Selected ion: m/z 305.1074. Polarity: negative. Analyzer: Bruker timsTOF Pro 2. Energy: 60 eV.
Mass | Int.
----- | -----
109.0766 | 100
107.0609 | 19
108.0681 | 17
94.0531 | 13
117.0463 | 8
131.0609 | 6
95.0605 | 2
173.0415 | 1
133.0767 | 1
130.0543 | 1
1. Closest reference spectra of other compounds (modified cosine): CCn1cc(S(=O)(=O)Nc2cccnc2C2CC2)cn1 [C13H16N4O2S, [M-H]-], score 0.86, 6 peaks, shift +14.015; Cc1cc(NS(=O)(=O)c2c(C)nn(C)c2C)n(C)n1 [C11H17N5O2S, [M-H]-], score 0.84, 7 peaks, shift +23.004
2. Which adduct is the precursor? [M-H]-
3. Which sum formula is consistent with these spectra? C14H18N4O2S
4. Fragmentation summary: 109.0766 C6H9N2-; 108.0681 C6H8N2-; 107.0609 C6H7N2-
5. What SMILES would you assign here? Cc1nn(C)c(C)c1S(=O)(=O)Nc1cccnc1C1CC1
